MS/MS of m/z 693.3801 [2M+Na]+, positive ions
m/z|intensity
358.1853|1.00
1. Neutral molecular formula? C16H25N5O3
2. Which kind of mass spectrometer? Bruker timsTOF Pro 2
3. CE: 40 eV
4. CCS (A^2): 248.2
